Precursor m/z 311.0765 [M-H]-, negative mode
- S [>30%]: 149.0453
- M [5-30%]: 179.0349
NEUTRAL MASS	312.0845
CANDIDATE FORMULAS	C14H16O8 (-2.4 ppm), C10H21ClN4OS2 (-2.4 ppm), C11H16N6OS2 (+3.4 ppm); 29 CHNOPSFCl formulas within 5 ppm
FORMULA	C14H16O8
PRECURSOR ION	C14H15O8-
FRAGMENTS	179.0349 C9H7O4-, 149.0453 C5H9O5-
NP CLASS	Shikimates and Phenylpropanoids > Phenylpropanoids (C6-C3) > Cinnamic acids and derivatives
NAME	(2S,3S)-2-[(E)-3-(3,4-dihydroxyphenyl)prop-2-enoyl]oxy-3,4-dihydroxy-2-methylbutanoic acid
SMILES	CC(OC(=O)C=Cc1ccc(O)c(O)c1)(C(=O)O)C(O)CO
REPORTED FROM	Bidens pilosa
INSTRUMENT	Orbitrap ID-X
COLLISION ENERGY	NCE 20%
